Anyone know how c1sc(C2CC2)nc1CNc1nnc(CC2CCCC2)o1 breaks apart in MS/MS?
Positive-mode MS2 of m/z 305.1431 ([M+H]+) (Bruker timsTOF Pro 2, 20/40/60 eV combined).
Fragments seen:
n,m/z,int
1,68.0498,5
2,70.9951,25
3,138.0378,100
4,140.0343,5
5,305.1436,83
CCS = 176.0
